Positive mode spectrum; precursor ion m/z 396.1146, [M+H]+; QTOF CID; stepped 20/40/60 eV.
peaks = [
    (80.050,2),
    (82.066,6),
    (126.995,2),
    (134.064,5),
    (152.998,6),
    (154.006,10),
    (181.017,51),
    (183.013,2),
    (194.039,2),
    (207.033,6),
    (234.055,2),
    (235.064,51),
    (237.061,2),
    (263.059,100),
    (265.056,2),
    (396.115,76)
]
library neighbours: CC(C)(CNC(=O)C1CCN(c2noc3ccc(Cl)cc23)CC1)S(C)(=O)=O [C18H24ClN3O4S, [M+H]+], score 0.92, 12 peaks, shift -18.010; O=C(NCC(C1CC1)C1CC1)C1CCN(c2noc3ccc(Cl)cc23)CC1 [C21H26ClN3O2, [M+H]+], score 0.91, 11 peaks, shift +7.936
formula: C18H22ClN3O3S
smiles: CC1CN(C(=O)C2CCN(c3noc4ccc(Cl)cc34)CC2)CCS1=O
